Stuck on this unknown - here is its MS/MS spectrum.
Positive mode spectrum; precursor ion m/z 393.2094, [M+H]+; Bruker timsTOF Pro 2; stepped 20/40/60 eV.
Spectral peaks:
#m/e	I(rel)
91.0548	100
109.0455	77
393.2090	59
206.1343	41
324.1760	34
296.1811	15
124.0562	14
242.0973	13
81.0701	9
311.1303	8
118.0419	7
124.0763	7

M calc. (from [M+H]+): 393.2094 - 1.0073 = 392.2021 Da
Formula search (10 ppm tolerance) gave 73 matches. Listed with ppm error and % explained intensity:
C23H25FN4O +2.3 ppm, 100%
C13H23F3N10O +3.3 ppm, 100%
C15H29FN6O3S +3.9 ppm, 100%
The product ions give C23H25FN4O and C13H23F3N10O the same support; formula: C23H25FN4O (+2.3 ppm, RDBE 13).
MS2 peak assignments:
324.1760 C21H23FNO+, loss of C2H3N3
296.1811 C20H23FN+, loss of C3H3N3O
242.0973 C15H13FNO+, loss of C8H13N3
206.1343 C13H17FN+, loss of C10H9N3O
124.0562 C7H7FN+, loss of C16H19N3O
109.0455 C7H6F+, loss of C16H20N4O; fluorobenzyl
91.0548 C7H7+, loss of C16H19FN4O; benzyl/tropylium
Structural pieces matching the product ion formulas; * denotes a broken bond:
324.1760 *Cc1ccc(C(=O)N(Cc2ccc(F)cc2)C2CCCCC2)cc1
242.0973 *Cc1ccc(C(=O)N(*)Cc2ccc(F)cc2)cc1
206.1343 *N(Cc1ccc(F)cc1)C1CCCCC1
124.0562 *N(*)Cc1ccc(F)cc1
Identification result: N-cyclohexyl-N-[(4-fluorophenyl)methyl]-4-[(1H-1,2,4-triazol-1-yl)methyl]benzamide (C23H25FN4O) with SMILES O=C(c1ccc(Cn2cncn2)cc1)N(Cc1ccc(F)cc1)C1CCCCC1.
